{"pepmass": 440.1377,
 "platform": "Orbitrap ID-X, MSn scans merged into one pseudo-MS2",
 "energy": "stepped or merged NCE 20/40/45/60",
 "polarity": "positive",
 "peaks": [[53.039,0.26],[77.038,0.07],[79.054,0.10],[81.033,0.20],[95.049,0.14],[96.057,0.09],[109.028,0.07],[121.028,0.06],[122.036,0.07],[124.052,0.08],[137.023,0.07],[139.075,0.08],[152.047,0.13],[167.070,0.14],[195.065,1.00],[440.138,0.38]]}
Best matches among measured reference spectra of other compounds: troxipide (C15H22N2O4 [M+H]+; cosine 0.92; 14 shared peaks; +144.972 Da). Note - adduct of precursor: [M+H]+. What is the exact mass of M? 439.1314. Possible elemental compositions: C17H27Cl2F4NO3 (0.0 ppm), C21H21N5O4S (-2.3 ppm), C13H19F6N5O5 (+3.2 ppm), C21H19ClFN7O (-4.4 ppm), C11H30N5O7PS2 (-4.6 ppm); 115 CHNOPSFCl formulas within 5 ppm. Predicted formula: C21H21N5O4S. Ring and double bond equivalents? 14. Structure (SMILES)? c1(OC)c(OC)cc(C(=O)Nc2ccc(-c3nn4c(CC)nnc4s3)cc2)cc1OC. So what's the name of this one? N-[4-(3-ethyl[1,2,4]triazolo[3,4-b][1,3,4]thiadiazol-6-yl)phenyl]-3,4,5-trimethoxybenzamide.
